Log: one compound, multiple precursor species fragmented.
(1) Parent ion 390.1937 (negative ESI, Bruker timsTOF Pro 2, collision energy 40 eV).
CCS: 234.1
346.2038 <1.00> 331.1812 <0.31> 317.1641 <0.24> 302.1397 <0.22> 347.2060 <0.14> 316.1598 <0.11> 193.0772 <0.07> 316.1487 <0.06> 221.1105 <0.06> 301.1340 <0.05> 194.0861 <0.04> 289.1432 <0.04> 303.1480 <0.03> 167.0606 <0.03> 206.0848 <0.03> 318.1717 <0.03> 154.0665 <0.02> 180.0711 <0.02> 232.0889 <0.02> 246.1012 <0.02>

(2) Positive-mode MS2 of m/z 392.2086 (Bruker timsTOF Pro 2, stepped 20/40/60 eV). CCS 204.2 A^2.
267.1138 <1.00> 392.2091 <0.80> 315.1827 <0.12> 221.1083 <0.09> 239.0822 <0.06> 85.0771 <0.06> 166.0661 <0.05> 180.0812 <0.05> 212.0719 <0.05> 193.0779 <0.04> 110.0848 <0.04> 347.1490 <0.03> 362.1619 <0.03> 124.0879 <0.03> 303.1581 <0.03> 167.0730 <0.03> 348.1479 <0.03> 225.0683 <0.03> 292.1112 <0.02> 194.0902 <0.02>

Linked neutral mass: 391.2010 from 390.1937 as [M-H]-; 391.2013 from 392.2086 as [M+H]+
Question: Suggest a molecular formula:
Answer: C22H25N5O2
Question: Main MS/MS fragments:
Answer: from the [M+H]+ precursor, 267.1138 C16H15N2O2+, 239.0822 C14H11N2O2+, 221.1083 C15H13N2+, 180.0812 C13H10N+, 166.0661 C12H8N+
Question: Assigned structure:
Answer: CCN1CC(=Cc2cnc(N(C)C)n2C)c2nc3ccccc3c(C(=O)O)c2C1
